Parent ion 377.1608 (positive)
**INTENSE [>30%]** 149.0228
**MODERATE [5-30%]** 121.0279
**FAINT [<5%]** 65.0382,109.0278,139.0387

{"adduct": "[M+H]+", "candidate_formulas": "C21H20N4O3 (0.0 ppm), C12H22FN8O3P (-0.3 ppm), C16H29ClF3O2P (-2.8 ppm), C18H26F2O4S (+4.1 ppm); 52 CHNOPSFCl formulas within 5 ppm", "formula": "C21H20N4O3", "smiles": "N1(C(=O)c2ccc3c(c2)OCO3)CCN(c2cc(-c3ccccc3)[nH]n2)CC1", "instrument": "Orbitrap ID-X", "collision_energy": "NCE 60%"}
